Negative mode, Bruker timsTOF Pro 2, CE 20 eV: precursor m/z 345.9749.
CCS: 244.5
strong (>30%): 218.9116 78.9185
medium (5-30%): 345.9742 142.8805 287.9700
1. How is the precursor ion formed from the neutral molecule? [M-H]-
2. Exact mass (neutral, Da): 346.9827
3. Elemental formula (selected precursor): C12H13BrNO4S-
4. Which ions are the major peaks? 287.9700 C10H11BrNO2S-; 218.9116 C6H4BrO2S-; 78.9185 Br-
5. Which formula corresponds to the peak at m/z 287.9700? C10H11BrNO2S-
6. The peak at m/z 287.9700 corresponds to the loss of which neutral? C2H2O2
7. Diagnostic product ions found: 78.9185 = bromide
8. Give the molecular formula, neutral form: C12H14BrNO4S
9. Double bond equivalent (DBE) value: 6
10. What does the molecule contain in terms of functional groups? carboxylic acid, sulfonamide, benzene ring, aryl bromide
11. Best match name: 2-[N-(cyclopropylmethyl)-2-bromobenzenesulfonamido]acetic acid
12. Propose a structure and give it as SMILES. O=C(O)CN(CC1CC1)S(=O)(=O)c1ccccc1Br
